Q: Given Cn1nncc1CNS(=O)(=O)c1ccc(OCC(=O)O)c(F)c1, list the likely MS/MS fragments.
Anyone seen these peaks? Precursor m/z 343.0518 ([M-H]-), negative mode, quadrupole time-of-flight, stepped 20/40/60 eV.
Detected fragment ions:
110.018 [7]; 111.025 [13] [C6H4FO-]; 125.027 [15]; 126.012 [9]; 173.980 [2]; 188.990 [3]; 285.047 [100] [C10H10FN4O3S-]; 295.051 [11] [C11H11N4O4S-]; 323.045 [5] [C12H11N4O5S-]
CCS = 168.8
